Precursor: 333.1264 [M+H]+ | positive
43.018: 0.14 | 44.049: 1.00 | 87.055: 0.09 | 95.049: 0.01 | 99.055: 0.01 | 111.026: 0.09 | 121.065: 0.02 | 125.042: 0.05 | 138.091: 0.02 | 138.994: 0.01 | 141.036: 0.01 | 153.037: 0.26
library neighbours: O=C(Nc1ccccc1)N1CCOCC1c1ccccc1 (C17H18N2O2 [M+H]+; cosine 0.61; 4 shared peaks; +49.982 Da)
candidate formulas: C15H22FO5P (+0.7 ppm), C17H20N2O3S (-1.0 ppm), C14H18F2N2O5 (+2.2 ppm), C10H17FN8O2S (+3.6 ppm); 37 CHNOPSFCl formulas within 5 ppm
formula: C17H20N2O3S
smiles: CC(=O)c1ccc(CCNC(=O)NCCOc2ccccc2)s1
instrument: Orbitrap ID-X
collision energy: NCE 60%
